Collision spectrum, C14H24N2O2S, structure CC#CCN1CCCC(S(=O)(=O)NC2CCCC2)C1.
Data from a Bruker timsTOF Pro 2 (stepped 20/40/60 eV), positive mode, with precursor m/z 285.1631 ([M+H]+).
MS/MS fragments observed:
mass_to_charge = [285.1635,136.1130,84.0811,82.0656,122.0972,94.0659,108.0815,200.0746,217.1007,70.0658,231.1155,80.0498,68.0499];
height = [1.00,0.39,0.18,0.10,0.08,0.06,0.05,0.05,0.04,0.03,0.03,0.02,0.02];
assignment = ["C14H25N2O2S+","C9H14N+","C5H10N+","C5H8N+","C8H12N+","C6H8N+","C7H10N+","C9H14NO2S+","C9H17N2O2S+","C4H8N+","C10H19N2O2S+","C5H6N+","C4H6N+"]
